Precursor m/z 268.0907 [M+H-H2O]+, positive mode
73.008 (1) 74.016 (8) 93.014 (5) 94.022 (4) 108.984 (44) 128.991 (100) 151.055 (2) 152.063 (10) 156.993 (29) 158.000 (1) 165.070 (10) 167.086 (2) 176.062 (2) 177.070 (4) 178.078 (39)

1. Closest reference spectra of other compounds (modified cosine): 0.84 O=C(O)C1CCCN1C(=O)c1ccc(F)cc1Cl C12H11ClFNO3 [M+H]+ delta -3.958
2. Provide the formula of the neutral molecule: C14H17ClFNO2
3. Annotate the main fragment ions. 128.991 C6H3ClF+; 108.984 C6H2Cl+; 94.022 C6H3F+; 93.014 C6H2F+; 74.016 C6H2+
4. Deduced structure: CC(C)(O)C1CCCN1C(=O)c1ccc(F)c(Cl)c1
5. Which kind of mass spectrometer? Bruker timsTOF Pro 2
6. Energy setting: 60 eV
7. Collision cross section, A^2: 162.9
